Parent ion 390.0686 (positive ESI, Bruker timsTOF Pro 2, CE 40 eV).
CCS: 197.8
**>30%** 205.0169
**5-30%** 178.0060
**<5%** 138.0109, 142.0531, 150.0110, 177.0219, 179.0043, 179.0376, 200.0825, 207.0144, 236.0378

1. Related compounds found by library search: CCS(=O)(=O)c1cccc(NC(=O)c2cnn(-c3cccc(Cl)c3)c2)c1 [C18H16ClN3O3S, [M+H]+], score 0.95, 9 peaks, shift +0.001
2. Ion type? [M+H]+
3. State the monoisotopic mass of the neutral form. 389.0601
4. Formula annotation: C18H16ClN3O3S
5. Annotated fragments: 205.0169 C10H6ClN2O+, 179.0376 C9H8ClN2+
6. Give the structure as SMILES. Cc1c(NC(=O)c2cnn(-c3ccccc3Cl)c2)cccc1S(C)(=O)=O
